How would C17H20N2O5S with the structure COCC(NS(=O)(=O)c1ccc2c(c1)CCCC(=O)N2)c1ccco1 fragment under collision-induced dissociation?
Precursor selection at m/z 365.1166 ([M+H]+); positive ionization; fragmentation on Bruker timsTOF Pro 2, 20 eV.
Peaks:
S >30% | 125.0606	365.1174
M 5-30% | 95.0505	141.0790	224.0381	241.0645	269.1302	333.0913
W <5% | 97.0661
